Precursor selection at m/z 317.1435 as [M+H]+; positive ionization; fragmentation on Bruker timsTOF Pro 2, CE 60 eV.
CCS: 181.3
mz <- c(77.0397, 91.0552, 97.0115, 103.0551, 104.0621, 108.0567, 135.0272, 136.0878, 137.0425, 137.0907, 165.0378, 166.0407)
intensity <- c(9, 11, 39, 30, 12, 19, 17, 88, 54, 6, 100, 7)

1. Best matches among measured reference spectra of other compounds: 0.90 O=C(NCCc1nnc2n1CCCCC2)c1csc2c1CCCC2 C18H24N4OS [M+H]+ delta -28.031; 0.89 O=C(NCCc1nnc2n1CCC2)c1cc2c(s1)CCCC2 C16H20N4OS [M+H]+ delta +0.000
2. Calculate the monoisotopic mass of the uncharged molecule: 316.1358
3. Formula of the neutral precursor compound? C16H20N4OS
4. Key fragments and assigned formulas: 165.0378 C9H9OS+, 137.0425 C8H9S+, 136.0878 C7H10N3+, 135.0272 C8H7S+, 108.0567 C5H6N3+, 97.0115 C5H5S+
5. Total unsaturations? 9
6. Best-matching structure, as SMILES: O=C(NCCc1nnc2n1CCC2)c1csc2c1CCCC2
